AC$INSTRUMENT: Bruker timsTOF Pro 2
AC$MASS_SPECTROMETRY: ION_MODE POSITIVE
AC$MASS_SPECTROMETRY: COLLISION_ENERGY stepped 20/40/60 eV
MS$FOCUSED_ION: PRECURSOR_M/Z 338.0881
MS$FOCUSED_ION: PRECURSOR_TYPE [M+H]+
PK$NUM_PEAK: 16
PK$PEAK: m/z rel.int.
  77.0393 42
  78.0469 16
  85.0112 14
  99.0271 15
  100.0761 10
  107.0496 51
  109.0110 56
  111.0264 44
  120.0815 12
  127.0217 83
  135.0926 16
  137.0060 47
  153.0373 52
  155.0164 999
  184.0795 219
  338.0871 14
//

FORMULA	C16H19NO3S2
SMILES	Cc1sc(C(=O)O)cc1CN(C)Cc1ccc(S(C)=O)cc1
